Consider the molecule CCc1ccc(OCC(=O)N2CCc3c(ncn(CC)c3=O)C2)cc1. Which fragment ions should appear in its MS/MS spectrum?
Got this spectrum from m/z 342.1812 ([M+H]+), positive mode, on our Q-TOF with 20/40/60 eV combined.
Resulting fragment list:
above 30% of base peak: 178.0986 [C9H12N3O+] 342.1823 [C19H24N3O3+]
5-30%: 107.0584 123.0563 [C6H7N2O+] 135.0815 [C9H11O+] 150.0682 [C7H8N3O+] 180.1139 [C9H14N3O+] 192.1142 [C10H14N3O+]
